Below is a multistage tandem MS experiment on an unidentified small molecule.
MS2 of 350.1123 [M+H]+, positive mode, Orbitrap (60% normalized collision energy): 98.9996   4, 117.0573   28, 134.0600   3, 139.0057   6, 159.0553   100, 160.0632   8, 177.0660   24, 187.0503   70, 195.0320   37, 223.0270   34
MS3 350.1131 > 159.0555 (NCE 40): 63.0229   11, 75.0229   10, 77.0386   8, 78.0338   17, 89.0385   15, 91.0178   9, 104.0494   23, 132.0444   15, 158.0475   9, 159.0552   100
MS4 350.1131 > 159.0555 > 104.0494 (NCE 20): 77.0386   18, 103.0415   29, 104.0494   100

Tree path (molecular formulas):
C14H17ClN7O2+ -(C5H10ClN5O)-> C9H7N2O+ -(C2HNO)-> C7H6N+
Formula: C14H16ClN7O2
Smiles: CN(C)c1n[nH]c(NC(=O)c2ccc(Cl)c(N3CCNC3=O)c2)n1
